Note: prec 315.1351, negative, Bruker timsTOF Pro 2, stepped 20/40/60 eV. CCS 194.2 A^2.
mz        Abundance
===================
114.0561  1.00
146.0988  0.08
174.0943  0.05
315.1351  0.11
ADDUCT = [M-H]-
FORMULA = C17H20N2O4
GROUPS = carboxylic acid; amide; lactam; benzene ring; pyrrolidine
SMILES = c1(C)ccc(N2CCC(C(=O)N3CCC(C(=O)O)C3)C2=O)cc1
